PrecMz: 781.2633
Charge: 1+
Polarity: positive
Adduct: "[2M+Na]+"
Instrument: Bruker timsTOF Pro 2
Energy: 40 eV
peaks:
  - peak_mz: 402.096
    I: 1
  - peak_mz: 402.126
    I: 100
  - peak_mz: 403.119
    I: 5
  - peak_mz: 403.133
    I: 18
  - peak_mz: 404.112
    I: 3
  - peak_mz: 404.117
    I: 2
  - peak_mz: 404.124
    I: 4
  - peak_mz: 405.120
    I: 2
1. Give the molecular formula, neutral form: C21H21N3O2S
2. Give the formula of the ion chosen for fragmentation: C42H42N6NaO4S2+
